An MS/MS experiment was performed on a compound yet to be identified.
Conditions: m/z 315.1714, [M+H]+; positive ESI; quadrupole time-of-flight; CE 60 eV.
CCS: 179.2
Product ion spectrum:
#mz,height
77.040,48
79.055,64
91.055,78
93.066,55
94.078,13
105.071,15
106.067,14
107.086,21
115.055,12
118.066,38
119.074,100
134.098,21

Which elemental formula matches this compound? C18H22N2O3. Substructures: ester; pyridine. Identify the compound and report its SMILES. CC(C)OC(=O)c1ccn(Cc2cccc(C(C)C)n2)c(=O)c1.
